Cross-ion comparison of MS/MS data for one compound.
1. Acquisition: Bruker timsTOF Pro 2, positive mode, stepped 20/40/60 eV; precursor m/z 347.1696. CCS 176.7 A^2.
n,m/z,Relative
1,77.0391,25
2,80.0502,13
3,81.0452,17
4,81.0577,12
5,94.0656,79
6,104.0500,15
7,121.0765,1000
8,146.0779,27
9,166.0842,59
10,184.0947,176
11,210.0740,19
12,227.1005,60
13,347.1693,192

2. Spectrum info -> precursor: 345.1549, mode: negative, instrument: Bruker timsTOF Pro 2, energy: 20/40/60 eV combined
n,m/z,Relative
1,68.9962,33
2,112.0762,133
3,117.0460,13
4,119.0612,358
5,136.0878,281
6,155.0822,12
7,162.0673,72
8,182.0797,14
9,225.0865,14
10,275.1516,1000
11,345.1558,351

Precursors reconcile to 346.1623 from 347.1696 as [M+H]+; 346.1622 from 345.1549 as [M-H]-.
Molecular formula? C15H21F3N4O2. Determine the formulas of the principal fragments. from the [M+H]+ precursor, 227.1005 C8H14F3N2O2+; 184.0947 C7H13F3NO+; 166.0842 C7H11F3N+; 121.0765 C7H9N2+; 94.0656 C6H8N+. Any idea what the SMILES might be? O=C(NC1CCCc2cn[nH]c21)N1CCCC(O)(C(F)(F)F)CC1.
